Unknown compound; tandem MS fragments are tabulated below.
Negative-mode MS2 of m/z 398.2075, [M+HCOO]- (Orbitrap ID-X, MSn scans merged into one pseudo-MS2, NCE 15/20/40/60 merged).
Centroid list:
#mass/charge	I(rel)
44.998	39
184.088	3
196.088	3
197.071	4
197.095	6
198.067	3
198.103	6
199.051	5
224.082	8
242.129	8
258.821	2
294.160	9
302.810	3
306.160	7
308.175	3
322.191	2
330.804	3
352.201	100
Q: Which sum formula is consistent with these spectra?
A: C21H27N3O2
Q: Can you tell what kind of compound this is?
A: Quinolines and derivatives / Aminoquinolines and derivatives
Q: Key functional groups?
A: amide, benzene ring, pyridine, morpholine
Q: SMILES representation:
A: Cc1cc(N2CCOCC2)nc2ccc(NC(=O)C3CCCCC3)cc12
